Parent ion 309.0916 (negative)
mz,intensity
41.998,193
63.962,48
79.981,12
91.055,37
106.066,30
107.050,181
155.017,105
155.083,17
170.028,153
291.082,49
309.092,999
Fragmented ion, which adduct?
[M-H]-
Best-fit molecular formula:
C14H18N2O4S
Major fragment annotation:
170.028 C7H8NO2S-, 155.017 C7H7O2S-, 41.998 CNO-
Give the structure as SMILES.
Cc1ccccc1S(=O)(=O)NC(=O)C1CCN(C)C(=O)C1
Instrument:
Orbitrap ID-X
Collision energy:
merged NCE 20/45/60
